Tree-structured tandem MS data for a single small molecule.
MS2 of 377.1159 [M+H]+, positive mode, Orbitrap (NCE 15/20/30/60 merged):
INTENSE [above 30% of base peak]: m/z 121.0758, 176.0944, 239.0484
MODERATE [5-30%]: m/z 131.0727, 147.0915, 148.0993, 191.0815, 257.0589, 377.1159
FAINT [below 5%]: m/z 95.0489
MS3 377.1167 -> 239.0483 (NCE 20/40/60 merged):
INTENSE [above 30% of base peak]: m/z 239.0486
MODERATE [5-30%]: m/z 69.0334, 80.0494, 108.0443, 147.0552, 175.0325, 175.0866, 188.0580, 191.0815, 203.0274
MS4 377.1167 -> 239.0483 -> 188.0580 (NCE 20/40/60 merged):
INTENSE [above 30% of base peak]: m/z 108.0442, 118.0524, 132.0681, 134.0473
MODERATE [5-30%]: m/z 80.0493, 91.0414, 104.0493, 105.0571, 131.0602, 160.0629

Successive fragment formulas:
C18H21N2O5S+ -(C8H10O2)-> C10H11N2O3S+
FORMULA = C18H20N2O5S
SMILES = COc1ccc(OC)c(S(=O)(=O)Nc2cccc(N3CCCC3=O)c2)c1
